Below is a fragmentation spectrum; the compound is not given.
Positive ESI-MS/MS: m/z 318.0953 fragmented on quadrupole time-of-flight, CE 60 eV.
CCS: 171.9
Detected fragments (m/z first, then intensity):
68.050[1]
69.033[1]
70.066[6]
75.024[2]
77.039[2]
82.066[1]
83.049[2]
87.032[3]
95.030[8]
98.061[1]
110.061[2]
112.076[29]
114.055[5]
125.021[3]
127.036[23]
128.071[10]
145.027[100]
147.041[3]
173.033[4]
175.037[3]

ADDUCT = [M+H]+
NEUTRAL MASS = 317.0875
PRECURSOR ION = C14H15F3NO4+
FRAGMENTS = 145.027 C7H4F3+, 128.071 C6H10NO2+, 114.055 C5H8NO2+, 112.076 C6H10NO+, 70.066 C4H8N+
DIAGNOSTIC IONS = 70.066 = pyrrolinium (proline/pyrrolidine immonium)
FORMULA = C14H14F3NO4
RDBE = 7
GROUPS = carboxylic acid; amide; benzene ring; pyrrolidine; trifluoromethyl
SMILES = O=C(O)C1CCN(C(=O)COc2cccc(C(F)(F)F)c2)C1
